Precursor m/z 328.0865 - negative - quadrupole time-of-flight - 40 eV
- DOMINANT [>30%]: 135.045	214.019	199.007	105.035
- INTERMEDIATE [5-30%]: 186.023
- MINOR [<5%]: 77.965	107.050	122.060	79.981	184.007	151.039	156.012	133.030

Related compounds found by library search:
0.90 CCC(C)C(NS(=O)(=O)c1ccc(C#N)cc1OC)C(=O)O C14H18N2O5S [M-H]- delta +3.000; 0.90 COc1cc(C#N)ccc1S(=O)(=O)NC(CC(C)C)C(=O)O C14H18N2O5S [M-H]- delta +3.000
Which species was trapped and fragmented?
[M-H]-
Empirical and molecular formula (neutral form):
C14H19NO6S
Which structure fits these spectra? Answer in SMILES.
CCC(C)C(NS(=O)(=O)c1cc2c(cc1C)OCO2)C(=O)O
